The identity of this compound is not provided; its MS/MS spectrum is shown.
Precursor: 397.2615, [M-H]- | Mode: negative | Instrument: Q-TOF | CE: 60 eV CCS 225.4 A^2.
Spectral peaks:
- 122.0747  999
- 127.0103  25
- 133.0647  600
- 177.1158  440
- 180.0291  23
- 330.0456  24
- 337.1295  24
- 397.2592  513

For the [M-H]- case the neutral comes to 397.2615 + 1.0073 = 398.2688 Da.
There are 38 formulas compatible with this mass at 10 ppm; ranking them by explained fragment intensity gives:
C20H35FN4O3 -1.4 ppm, 97%
C16H39FN6S2 +6.6 ppm, 97%
C20H38N4O2S -7.0 ppm, 97%
C16H34N10S -0.2 ppm, 95%
C23H34N4O2 +1.5 ppm, 95%
Both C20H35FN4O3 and C23H34N4O2 rationalize the MS/MS pattern to the same extent, and the correct formula is C23H34N4O2 (+1.5 ppm, RDBE 9).
Product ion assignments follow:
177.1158 C9H13N4-, loss of C14H20O2
133.0647 C9H9O-, loss of C14H24N4O
Candidate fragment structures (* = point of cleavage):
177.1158 *N1CCC(c2n[nH]c(CC)n2)CC1
What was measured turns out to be C(C)c1nc(C2CCN(C(=O)C(C)(C)c3ccc(OCC(C)C)cc3)CC2)n[nH]1, i.e. C23H34N4O2.
